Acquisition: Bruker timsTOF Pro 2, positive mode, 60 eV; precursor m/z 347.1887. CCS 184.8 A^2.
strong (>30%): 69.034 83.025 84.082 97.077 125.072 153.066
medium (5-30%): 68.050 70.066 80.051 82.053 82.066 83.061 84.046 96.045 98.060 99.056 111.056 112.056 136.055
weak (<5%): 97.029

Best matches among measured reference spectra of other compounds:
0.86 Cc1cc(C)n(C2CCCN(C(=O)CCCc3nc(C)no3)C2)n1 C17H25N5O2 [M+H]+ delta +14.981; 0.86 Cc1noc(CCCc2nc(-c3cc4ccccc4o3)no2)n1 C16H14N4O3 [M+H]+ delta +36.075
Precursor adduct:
[M+H]+
Identify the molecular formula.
C18H23FN4O2
Major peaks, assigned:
153.066 C7H9N2O2+, 97.077 C5H9N2+, 84.082 C5H10N+
rdbe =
9
Which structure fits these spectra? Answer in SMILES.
Cc1noc(CCCC(=O)N2CCC(Nc3ccc(F)cc3)CC2)n1
